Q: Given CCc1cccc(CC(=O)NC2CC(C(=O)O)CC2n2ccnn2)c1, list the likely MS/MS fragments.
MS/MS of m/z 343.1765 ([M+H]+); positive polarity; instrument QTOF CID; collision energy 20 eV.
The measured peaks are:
strong (>30%): 128.071 169.097 197.104 343.177
medium (5-30%): 82.065 119.086 151.087 315.171
weak (<5%): 110.060 155.082 168.090 179.093 228.139 274.144 297.160
